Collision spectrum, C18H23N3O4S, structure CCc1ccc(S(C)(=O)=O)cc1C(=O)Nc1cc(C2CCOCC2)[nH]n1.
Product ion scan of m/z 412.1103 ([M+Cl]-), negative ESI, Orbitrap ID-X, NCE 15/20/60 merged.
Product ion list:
strong (>30%): 192.077 [C9H10N3O2-] 376.134 [C18H22N3O4S-]
medium (5-30%): 155.017 [C7H7O2S-] 162.067 [C8H8N3O-] 174.067 [C9H8N3O-] 240.113 [C14H14N3O-]
